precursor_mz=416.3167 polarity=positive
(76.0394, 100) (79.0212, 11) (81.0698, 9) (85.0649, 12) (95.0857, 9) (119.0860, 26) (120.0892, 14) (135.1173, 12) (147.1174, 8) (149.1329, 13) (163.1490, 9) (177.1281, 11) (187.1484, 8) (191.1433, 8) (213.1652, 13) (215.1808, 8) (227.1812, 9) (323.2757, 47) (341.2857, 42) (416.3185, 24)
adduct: [M+H-H2O]+
candidate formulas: C19H43N7O2S (+0.2 ppm), C23H44FNO5 (-0.8 ppm), C27H39N5 (-1.3 ppm), C26H43NO4 (+1.8 ppm), C24H45F2NOS (+2.3 ppm); 11 CHNOPSFCl formulas within 5 ppm
formula: C26H43NO4
precursor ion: C26H42NO3+
class: Lipids and lipid-like molecules > Steroids and steroid derivatives
np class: Terpenoids; Steroids; Cholane steroids
name: Glycolithocholic acid
smiles: CC(CCC(=O)NCC(=O)O)C1CCC2C3CCC4CC(O)CCC4(C)C3CCC12C
instrument: Orbitrap ID-X
collision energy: 30% (normalized)
